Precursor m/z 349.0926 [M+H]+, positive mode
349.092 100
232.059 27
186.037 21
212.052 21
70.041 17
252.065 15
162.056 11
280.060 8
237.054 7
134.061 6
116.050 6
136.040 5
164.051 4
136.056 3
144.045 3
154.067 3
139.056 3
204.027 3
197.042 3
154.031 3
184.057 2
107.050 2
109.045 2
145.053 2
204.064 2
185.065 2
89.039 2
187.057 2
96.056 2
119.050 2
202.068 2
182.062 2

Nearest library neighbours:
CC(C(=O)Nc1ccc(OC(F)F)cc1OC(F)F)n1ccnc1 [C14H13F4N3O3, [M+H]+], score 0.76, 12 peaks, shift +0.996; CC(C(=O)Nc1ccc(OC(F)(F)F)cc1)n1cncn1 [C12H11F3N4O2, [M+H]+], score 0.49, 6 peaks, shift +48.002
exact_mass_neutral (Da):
348.0846
Formulas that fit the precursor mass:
C17H20Cl2F2O (-1.7 ppm), C13H12F4N4O3 (+2.2 ppm), C19H13FN4S (+2.4 ppm); 108 CHNOPSFCl formulas within 10 ppm
What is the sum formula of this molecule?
C13H12F4N4O3
Label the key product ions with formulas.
280.060 C11H10F4NO3+, 252.065 C10H10F4NO2+, 70.041 C2H4N3+
Annotation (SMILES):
CC(C(=O)Nc1ccc(OC(F)F)cc1OC(F)F)n1cncn1
Instrument:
Bruker timsTOF Pro 2
Collision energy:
stepped 20/40/60 eV
CCS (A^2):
178.9
